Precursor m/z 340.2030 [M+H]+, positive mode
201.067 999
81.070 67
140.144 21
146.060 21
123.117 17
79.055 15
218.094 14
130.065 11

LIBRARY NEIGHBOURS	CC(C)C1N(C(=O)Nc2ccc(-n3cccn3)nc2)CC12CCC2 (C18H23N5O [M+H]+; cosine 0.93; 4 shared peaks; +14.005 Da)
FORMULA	C20H25N3O2
SMILES	Cc1ccc(-n2[nH]c(C(=O)N3C(C)CC4CCCCC43)cc2=O)cc1
INSTRUMENT	Bruker timsTOF Pro 2
COLLISION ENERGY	40 eV
CCS	186.8
